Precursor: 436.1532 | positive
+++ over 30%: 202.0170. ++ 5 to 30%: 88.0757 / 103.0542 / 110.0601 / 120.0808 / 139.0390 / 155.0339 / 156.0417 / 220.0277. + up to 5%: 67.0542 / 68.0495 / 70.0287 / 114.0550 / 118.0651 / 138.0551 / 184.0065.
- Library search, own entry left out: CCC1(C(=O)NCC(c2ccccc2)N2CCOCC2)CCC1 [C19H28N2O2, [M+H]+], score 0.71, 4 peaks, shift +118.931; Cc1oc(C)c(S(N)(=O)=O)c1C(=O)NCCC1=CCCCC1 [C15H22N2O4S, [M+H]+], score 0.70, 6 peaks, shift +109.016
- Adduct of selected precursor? [M+H]+
- Calculate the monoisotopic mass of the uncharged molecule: 435.1464
- What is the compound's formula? C20H25N3O6S
- Precursor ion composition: C20H26N3O6S+
- Index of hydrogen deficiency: 10
- In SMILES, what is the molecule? Cc1oc(C)c(S(N)(=O)=O)c1C(=O)NCC(C(=O)N1CCOCC1)c1ccccc1
- Instrument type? Orbitrap ID-X
- Collision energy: NCE 60%
